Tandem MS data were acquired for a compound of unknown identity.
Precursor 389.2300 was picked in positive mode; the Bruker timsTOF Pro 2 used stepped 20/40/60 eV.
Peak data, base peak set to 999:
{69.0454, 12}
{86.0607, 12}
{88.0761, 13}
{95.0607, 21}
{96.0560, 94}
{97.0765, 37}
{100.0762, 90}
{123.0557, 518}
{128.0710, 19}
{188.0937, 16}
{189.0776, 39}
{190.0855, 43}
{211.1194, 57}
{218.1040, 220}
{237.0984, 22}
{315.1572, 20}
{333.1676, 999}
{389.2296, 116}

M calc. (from [M+H]+): 389.2300 - 1.0073 = 388.2227 Da
Elemental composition C19H28N6O3 (+1.1 ppm, RDBE 9), picked from 63 formulas within 10 ppm.
Product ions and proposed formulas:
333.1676 C15H21N6O3+, loss of butene (C4H8)
218.1040 C10H12N5O+, loss of C9H17NO2
211.1194 C9H15N4O2+, loss of C10H14N2O
189.0776 C9H9N4O+, loss of C10H20N2O2
123.0557 C6H7N2O+, loss of C13H22N4O2
100.0762 C5H10NO+, loss of C14H19N5O2; methylene-morpholinium
96.0560 C4H6N3+, loss of C15H23N3O3
Structural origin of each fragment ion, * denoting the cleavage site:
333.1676 *n1ncc(C(=O)Nc2cnn(CC(=O)N3CCOCC3)c2)c1CC
218.1040 *Cn1cc(NC(=O)c2cnn(*)c2CC)cn1
211.1194 *Nc1cnn(CC(=O)N2CCOCC2)c1
123.0557 *C(=O)c1cnn(*)c1CC
Verdict: CCc1c(C(=O)Nc2cnn(CC(=O)N3CCOCC3)c2)cnn1C(C)(C)C (formula C19H28N6O3).
